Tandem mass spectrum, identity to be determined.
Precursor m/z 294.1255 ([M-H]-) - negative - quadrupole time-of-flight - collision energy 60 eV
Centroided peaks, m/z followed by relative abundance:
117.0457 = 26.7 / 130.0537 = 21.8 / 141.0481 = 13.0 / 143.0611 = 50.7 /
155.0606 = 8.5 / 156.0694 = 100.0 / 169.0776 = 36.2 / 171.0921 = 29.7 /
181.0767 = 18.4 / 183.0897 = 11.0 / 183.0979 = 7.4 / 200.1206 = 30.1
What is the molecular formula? C17H17N3O2. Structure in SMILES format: O=C(c1ccoc1)N1CCC(c2nc3ccccc3[nH]2)CC1.
